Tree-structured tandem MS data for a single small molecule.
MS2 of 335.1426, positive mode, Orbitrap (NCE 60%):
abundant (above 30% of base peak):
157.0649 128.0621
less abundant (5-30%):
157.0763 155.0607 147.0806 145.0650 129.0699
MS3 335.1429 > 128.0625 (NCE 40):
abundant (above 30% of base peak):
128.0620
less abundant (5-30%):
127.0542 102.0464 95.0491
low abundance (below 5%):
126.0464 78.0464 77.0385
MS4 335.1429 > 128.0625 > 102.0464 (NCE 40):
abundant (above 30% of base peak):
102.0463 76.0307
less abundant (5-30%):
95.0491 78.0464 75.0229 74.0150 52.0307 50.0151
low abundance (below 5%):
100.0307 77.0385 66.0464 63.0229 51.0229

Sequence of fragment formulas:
C17H23N2O3S+ -(C7H15N2O3S)-> C10H8+ -(C2H2)-> C8H6+
What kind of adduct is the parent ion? [M+H]+
Give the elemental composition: C17H22N2O3S
Any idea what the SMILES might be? CNS(=O)(=O)C1CCN(C(=O)c2ccc3c(c2)CCC=C3)CC1
